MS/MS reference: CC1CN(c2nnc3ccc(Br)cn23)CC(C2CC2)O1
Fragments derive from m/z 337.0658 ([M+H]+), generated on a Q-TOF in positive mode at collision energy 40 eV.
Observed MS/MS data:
- s (30-100%): 170.9554 / 92.0374 / 147.0670 [C7H7N4+] / 146.0593
- m (5-30%): 337.0661 [C14H18BrN4O+] / 119.0480 / 143.9448 / 253.0087 [C9H10BrN4+]
Collision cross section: 172.6
